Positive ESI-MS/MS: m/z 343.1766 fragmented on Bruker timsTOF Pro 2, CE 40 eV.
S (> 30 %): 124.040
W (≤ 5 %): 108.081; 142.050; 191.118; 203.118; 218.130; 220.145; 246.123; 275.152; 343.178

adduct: [M+H]+
formula: C18H22N4O3
groups: amide, pyrrolidine
smiles: C(C)c1ocnc1C(=O)N1CC2CCCC2(c2nnc(C3CC3)o2)C1
